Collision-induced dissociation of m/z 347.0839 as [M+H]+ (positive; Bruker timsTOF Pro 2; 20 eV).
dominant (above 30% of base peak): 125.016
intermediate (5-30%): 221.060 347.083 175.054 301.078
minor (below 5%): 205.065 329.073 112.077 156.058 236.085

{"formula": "C14H19ClN2O4S", "fragments": "329.073 C14H18ClN2O3S+; 301.078 C13H18ClN2O2S+; 221.060 C7H13N2O4S+; 205.065 C7H13N2O3S+", "neutral_losses": "H2O (water) to 329.073, CH2O2 (formic acid (or H2O + CO)) to 301.078", "smiles": "CN(Cc1cccc(Cl)c1)S(=O)(=O)N1CCC(C(=O)O)CC1", "name": "1-{[(3-chlorophenyl)methyl](methyl)sulfamoyl}piperidine-4-carboxylic acid"}
